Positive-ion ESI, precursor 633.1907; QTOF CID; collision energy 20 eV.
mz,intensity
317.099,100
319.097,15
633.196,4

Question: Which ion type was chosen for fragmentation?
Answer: [2M+H]+
Question: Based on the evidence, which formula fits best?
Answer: C13H20N2O3S2
